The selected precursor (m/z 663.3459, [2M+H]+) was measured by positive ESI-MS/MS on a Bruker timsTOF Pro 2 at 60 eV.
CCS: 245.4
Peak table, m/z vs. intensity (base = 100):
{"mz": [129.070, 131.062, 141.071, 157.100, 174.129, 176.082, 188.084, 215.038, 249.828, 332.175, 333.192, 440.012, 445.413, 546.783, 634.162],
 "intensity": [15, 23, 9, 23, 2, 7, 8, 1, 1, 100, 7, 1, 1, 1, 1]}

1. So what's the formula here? C21H21N3O
2. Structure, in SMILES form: O=C(Cc1c[nH]c2ncccc12)NCC1CC12CCc1ccccc12
